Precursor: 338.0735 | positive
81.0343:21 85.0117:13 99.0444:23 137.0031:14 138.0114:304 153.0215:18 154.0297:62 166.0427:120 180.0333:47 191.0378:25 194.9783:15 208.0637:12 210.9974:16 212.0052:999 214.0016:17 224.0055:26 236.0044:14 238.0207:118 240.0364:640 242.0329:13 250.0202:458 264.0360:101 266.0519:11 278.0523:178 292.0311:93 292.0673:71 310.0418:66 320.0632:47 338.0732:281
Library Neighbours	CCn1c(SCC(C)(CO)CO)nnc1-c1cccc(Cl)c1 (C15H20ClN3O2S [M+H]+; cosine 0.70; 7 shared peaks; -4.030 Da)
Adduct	[M+H]+
Candidate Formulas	C9H15ClF3N3O5 (+2.9 ppm), C15H16ClN3O2S (+3.1 ppm), C13H15F3NO4P (-8.5 ppm); 96 CHNOPSFCl formulas within 10 ppm
Formula	C15H16ClN3O2S
Precursor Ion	C15H17ClN3O2S+
Fragments	278.0523 C13H13ClN3S+, 264.0360 C12H11ClN3S+, 250.0202 C11H9ClN3S+, 240.0364 C10H11ClN3S+, 238.0207 C10H9ClN3S+, 212.0052 C8H7ClN3S+, 166.0427 C7H8N3S+, 138.0114 C5H4N3S+
Smiles	CCn1c(SCC2CCC(=O)O2)nnc1-c1cccc(Cl)c1
Instrument	Bruker timsTOF Pro 2
Collision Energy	40 eV
